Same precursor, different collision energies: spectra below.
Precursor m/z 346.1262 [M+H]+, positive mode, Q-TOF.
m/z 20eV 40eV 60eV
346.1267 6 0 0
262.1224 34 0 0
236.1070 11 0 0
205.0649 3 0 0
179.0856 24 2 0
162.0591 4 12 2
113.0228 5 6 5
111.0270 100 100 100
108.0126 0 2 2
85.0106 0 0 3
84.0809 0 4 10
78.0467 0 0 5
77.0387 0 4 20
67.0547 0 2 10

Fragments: 262.1224 C10H20N3O3S+, 236.1070 C8H18N3O3S+, 162.0591 C6H12NO2S+, 111.0270 C6H7S+, 84.0809 C5H10N+
Formula: C14H23N3O3S2
Smiles: CC(c1cccs1)N(C)C(=O)NC1CCN(S(C)(=O)=O)CC1
